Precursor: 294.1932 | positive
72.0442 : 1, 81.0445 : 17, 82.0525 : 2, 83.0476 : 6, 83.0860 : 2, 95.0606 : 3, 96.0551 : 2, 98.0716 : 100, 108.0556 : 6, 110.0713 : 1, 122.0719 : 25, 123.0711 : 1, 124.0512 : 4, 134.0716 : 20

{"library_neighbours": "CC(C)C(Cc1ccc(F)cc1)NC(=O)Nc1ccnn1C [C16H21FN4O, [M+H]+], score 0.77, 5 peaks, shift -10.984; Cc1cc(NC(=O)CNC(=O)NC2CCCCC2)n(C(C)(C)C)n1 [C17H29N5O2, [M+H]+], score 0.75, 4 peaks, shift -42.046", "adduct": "[M+H]+", "neutral_mass": "293.1852", "formula": "C14H23N5O2", "precursor_ion": "C14H24N5O2+", "fragments": "134.0716 C7H8N3+, 122.0719 C6H8N3+, 98.0716 C4H8N3+", "name": "3-[(cyclohexylcarbamoyl)amino]-N-(1-methyl-1H-pyrazol-3-yl)propanamide", "smiles": "Cn1ccc(NC(=O)CCNC(=O)NC2CCCCC2)n1", "instrument": "Bruker timsTOF Pro 2", "collision_energy": "60 eV", "ccs": "175.1"}
